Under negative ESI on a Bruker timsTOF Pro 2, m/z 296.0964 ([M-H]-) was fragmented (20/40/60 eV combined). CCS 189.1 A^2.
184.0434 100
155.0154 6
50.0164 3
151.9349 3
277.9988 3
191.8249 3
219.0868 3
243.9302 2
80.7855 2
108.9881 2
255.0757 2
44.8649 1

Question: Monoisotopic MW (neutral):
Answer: 297.1035
Question: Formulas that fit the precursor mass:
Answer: C14H19NO4S (+0.7 ppm), C9H17ClF5N3 (+1.9 ppm), C14H17ClFN3O (-2.5 ppm), C10H12F5N5 (+8.0 ppm); 33 CHNOPSFCl formulas within 10 ppm
Question: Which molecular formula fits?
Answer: C14H19NO4S
Question: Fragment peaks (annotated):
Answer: 184.0434 C8H10NO2S-; 50.0164 C4H2-
Question: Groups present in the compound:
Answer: amide, sulfone, alcohol, benzene ring
Question: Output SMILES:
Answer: C1CC1C(C)(O)C(=O)NCc1cccc(S(C)(=O)=O)c1
